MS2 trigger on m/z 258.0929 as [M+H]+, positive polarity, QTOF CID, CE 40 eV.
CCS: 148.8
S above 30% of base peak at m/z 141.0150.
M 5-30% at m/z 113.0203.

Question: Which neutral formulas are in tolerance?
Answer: C15H12FNO2 (+1.6 ppm), C12H13F2NO3 (-2.8 ppm), C10H15N3O3S (+8.6 ppm); 20 CHNOPSFCl formulas within 10 ppm
Question: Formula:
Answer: C12H13F2NO3
Question: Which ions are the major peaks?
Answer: 141.0150 C7H3F2O+, 113.0203 C6H3F2+
Question: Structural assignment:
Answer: CC(C)C(NC(=O)c1c(F)cccc1F)C(=O)O
